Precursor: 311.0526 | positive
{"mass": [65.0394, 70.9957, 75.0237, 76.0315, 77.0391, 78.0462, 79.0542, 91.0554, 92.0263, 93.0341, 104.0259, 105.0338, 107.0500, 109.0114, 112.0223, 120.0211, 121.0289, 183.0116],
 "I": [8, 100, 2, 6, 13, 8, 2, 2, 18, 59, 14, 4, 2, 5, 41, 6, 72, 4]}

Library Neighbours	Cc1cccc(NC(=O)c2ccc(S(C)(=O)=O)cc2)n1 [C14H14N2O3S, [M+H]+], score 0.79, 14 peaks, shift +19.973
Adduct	[M+H]+
Candidate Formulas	C7H11ClF4N4O3 (-0.8 ppm), C13H14N2O3S2 (+2.4 ppm), C8H15ClN6OS2 (+5.1 ppm), C15H12F2O3S (-7.1 ppm), C9H11F5O6 (-7.3 ppm); 82 CHNOPSFCl formulas within 10 ppm
Formula	C13H14N2O3S2
Diagnostic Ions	105.0338 = benzoyl; 77.0391 = phenyl
Rdbe	8
Smiles	Cc1nc(CNC(=O)c2ccc(S(C)(=O)=O)cc2)cs1
Instrument	Bruker timsTOF Pro 2
Collision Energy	60 eV
Ccs	178.2
